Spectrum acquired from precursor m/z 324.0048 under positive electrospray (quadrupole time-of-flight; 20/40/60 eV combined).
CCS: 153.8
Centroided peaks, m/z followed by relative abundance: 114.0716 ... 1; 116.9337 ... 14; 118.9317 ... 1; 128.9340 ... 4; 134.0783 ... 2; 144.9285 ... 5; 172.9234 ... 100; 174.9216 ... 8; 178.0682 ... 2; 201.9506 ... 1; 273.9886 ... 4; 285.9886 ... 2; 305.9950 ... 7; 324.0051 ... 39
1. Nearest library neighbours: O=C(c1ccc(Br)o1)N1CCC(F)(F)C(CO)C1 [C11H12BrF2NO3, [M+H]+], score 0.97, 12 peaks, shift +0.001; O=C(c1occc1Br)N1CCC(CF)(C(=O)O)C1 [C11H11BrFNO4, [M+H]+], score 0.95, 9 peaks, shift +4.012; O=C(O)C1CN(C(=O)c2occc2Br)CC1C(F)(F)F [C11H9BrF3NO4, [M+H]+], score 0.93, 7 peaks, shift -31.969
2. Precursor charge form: [M+H]+
3. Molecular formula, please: C11H12BrF2NO3
4. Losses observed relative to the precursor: H2O (water) to 305.9950
5. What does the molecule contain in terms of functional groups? amide, alcohol, piperidine, furan, aryl bromide
6. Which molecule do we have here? [1-(3-bromofuran-2-carbonyl)-4,4-difluoropiperidin-3-yl]methanol
7. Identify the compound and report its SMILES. O=C(c1occc1Br)N1CCC(F)(F)C(CO)C1
